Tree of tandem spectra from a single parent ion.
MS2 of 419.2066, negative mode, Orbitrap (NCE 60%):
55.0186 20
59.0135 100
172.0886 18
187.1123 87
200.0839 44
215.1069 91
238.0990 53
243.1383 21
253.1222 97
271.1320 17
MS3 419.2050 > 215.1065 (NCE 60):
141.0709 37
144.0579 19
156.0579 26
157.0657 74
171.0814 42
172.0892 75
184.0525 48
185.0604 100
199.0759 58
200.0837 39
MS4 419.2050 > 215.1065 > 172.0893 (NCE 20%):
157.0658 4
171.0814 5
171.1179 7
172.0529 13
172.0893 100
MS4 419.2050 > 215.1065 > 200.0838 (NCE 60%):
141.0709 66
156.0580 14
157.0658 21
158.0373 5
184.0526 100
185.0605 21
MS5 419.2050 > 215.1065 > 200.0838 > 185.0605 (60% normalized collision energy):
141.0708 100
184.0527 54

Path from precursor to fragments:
C23H31O7- -(C9H16O5)-> C14H15O2- -(C2H3O)-> C12H12O-
C23H31O7- -(C9H16O5)-> C14H15O2- -(CH3)-> C13H12O2- -(CH3)-> C12H9O2-
{"adduct": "[M-H]-", "formula": "C23H32O7", "smiles": "COC(=O)C1(C)CCC(O)C2(C)c3c(O)cc(C(C)C)cc3C(O)C(OC(C)=O)C12"}
